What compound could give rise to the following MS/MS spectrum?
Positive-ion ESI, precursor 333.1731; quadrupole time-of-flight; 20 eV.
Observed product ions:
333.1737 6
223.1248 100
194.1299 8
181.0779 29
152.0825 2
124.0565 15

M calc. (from [M+H]+): 333.1731 - 1.0073 = 332.1658 Da
Elemental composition C17H21FN4O2 (+2.9 ppm, RDBE 9), picked from 39 formulas within 10 ppm.
Main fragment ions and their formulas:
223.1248 C12H16FN2O+, loss of C5H6N2O
181.0779 C9H10FN2O+, loss of C8H12N2O
124.0565 C7H7FN+, loss of C10H15N3O2
Cleavage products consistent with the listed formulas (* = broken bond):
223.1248 *CN(CC(=O)Nc1ccc(F)cc1)C(C)C
181.0779 *CN(*)CC(=O)Nc1ccc(F)cc1
Conclusion: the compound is CC(C)N(CC(=O)Nc1ccc(F)cc1)Cc1noc(C2CC2)n1, formula C17H21FN4O2.
